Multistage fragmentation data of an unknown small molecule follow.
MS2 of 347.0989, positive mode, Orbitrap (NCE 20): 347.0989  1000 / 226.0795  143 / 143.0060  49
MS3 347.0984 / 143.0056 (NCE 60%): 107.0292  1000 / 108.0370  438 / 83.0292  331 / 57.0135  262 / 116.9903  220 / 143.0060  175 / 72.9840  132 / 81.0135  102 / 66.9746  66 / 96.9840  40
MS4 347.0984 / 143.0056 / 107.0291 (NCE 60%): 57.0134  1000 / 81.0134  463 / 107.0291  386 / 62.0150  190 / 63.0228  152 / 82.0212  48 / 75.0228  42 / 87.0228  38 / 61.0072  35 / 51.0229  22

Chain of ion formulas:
C15H21ClFN2O2S+, minus C8H16N2O2S gives C7H5ClF+, minus ClH gives C7H4F+
Question: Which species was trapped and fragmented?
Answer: [M+H]+
Question: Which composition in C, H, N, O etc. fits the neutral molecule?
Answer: C15H20ClFN2O2S
Question: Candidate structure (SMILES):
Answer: O=S(=O)(NC1CCCN(Cc2c(F)cccc2Cl)C1)C1CC1
Question: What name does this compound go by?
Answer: N-{1-[(2-chloro-6-fluorophenyl)methyl]piperidin-3-yl}cyclopropanesulfonamide
